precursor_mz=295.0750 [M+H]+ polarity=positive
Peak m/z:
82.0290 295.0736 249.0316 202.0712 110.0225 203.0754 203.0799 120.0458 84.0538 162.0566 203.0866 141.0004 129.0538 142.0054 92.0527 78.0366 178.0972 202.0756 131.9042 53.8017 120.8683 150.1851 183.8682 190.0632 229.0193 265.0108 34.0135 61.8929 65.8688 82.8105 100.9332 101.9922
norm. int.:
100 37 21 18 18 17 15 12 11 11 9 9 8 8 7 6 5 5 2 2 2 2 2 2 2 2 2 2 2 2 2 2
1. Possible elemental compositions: C13H14N2O4S (+1.0 ppm), C21H10O2 (-1.2 ppm), C12H12FN4O2P (-1.6 ppm), C11H16F2N2OS2 (+1.7 ppm), C9H16ClN4O3P (+9.8 ppm); 58 CHNOPSFCl formulas within 10 ppm
2. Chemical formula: C13H14N2O4S
3. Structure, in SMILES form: c1cc(S(=O)(=O)CC)ccc1NC(=O)c1cc(C)no1
4. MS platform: Bruker timsTOF Pro 2
5. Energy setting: 20/40/60 eV combined
6. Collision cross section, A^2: 188.3
